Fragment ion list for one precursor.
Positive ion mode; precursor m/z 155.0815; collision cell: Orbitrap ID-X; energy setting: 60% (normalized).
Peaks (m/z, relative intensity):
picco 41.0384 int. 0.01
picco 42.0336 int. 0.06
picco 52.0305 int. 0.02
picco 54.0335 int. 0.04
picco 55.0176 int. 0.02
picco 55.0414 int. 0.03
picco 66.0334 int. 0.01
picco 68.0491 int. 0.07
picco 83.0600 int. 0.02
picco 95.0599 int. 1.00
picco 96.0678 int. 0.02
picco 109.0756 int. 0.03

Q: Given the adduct [M+H]+, what is the neutral mass? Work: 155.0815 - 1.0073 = 154.0742 Da.
Result: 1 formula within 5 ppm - C7H10N2O2, 0.0 ppm, RDBE 4.
Explaining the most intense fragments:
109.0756 C6H9N2+, loss of formic acid (or H2O + CO) (CH2O2)
95.0599 C5H7N2+, loss of acetic acid (C2H4O2)
Our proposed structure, Cn1nccc1CCC(=O)O, matches the formula C7H10N2O2.
